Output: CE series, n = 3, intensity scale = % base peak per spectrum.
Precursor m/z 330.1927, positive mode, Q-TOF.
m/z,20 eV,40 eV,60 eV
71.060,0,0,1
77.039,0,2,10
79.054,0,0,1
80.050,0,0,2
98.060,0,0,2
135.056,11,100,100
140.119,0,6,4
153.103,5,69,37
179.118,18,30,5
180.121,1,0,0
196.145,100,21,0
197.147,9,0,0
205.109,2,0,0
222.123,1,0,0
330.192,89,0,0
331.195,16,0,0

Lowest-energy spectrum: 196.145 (C10H18N3O+) on top. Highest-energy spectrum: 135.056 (C7H7N2O+) on top.
adduct	[M+H]+
fragments	196.145 C10H18N3O+, 179.118 C10H15N2O+, 153.103 C8H13N2O+, 135.056 C7H7N2O+, 77.039 C6H5+
formula	C17H23N5O2
smiles	CCc1nnc(C2CCCN(C(=O)c3n[nH]c4c3CCC4)C2C)o1
